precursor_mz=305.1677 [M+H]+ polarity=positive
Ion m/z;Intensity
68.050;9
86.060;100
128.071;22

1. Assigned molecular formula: C14H22F2N2O3
2. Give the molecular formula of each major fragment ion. 128.071 C6H10NO2+; 86.060 C4H8NO+; 68.050 C4H6N+
3. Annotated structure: CC(=O)N1CC(O)CC1C(=O)NCC1CCC(F)(F)CC1
4. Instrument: Bruker timsTOF Pro 2
5. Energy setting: 40 eV
6. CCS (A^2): 166.5
